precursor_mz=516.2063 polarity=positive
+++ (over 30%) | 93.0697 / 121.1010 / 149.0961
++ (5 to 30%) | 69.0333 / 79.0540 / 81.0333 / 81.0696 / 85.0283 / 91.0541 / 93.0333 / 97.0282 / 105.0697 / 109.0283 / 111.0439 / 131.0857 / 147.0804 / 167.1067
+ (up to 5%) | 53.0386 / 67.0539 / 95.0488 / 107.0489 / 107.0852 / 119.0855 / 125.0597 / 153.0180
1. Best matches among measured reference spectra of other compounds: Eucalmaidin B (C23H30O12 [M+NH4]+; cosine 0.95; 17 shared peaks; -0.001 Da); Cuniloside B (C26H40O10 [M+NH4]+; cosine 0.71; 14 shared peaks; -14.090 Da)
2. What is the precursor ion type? [M+NH4]+
3. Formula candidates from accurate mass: C20H27F5N4O3S (+0.1 ppm), C23H30O12 (-2.5 ppm), C14H32FN4O12P (-2.7 ppm); 200 CHNOPSFCl formulas within 5 ppm
4. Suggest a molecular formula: C23H30O12
5. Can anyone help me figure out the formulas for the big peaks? 149.0961 C10H13O+; 121.1010 C9H13+; 93.0697 C7H9+
6. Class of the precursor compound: Hydrolyzable tannins
7. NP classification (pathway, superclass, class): Shikimates and Phenylpropanoids; Phenolic acids (C6-C1)
8. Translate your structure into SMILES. CC(C)(O)C1CC=C(C(=O)OCC2OC(Oc3cc(C(=O)O)cc(O)c3O)C(O)C(O)C2O)CC1
9. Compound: cypellocarpin A
10. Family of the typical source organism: Myrtaceae
11. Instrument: Orbitrap ID-X
12. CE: NCE 60%
